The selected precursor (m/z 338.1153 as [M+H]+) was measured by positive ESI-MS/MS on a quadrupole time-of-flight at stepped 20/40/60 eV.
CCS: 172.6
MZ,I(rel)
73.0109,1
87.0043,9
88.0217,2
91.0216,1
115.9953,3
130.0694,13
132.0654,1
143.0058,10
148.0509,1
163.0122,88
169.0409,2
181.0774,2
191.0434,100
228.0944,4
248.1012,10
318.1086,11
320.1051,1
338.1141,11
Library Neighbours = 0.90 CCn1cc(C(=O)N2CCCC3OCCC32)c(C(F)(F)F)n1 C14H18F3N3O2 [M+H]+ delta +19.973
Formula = C13H18F3N3O2S
Smiles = CCn1cc(C(=O)N2CC(C)S(=O)C(C)C2)c(C(F)(F)F)n1
Name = 4-[1-ethyl-3-(trifluoromethyl)-1H-pyrazole-4-carbonyl]-2,6-dimethyl-1lambda4-thiomorpholin-1-one
